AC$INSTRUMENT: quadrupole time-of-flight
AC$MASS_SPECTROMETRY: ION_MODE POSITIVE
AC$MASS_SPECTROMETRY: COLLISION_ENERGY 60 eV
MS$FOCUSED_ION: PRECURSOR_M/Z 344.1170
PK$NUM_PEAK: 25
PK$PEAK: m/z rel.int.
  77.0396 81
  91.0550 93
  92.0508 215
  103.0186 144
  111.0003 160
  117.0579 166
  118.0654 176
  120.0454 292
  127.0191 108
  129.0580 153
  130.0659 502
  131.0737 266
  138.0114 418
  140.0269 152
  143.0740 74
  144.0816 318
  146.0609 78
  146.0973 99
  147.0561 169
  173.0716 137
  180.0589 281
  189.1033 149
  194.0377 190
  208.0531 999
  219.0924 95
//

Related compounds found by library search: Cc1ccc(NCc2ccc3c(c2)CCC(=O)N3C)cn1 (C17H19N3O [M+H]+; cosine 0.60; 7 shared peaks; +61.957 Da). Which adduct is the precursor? [M+H]+. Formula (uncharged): C18H18ClN3O2. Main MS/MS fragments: 208.0531 C11H11ClNO+, 138.0114 C7H5ClN+, 130.0659 C9H8N+. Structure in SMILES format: C(N)(=O)c1cccc(NC2CCCN(c3ccccc3Cl)C2=O)c1.
